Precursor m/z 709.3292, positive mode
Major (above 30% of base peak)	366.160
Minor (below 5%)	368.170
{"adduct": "[2M+Na]+", "formula": "C19H22FN3O2", "instrument": "Bruker timsTOF Pro 2", "collision_energy": "stepped 20/40/60 eV", "ccs": "265.8"}
